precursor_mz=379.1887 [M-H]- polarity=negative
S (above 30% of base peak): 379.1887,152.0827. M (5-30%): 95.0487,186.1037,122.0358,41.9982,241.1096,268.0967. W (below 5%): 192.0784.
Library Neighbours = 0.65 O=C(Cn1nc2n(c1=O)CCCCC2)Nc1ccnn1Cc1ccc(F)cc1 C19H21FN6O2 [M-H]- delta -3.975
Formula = C20H24N6O2
Rdbe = 12
Smiles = Cc1cc(NC(=O)Cn2nc3n(c2=O)CCCCC3)n(Cc2ccccc2)n1
Instrument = Orbitrap ID-X
Collision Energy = merged NCE 20/45/60
